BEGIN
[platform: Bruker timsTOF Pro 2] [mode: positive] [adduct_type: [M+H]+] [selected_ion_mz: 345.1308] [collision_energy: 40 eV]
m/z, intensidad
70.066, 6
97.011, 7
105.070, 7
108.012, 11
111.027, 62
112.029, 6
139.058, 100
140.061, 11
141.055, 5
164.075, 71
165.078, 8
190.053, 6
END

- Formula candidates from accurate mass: C15H24N2O3S2 (+2.0 ppm), C14H21ClN4O4 (-4.7 ppm), C9H25N6O2PS2 (+5.0 ppm), C12H26Cl2N4OS (+9.0 ppm), C20H24OS2 (-9.7 ppm); 80 CHNOPSFCl formulas within 10 ppm
- Elemental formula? C15H24N2O3S2
- Translate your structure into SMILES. Cc1ccc(CC(C)NC(=O)N2CCS(=O)(=O)C(C)C2C)s1
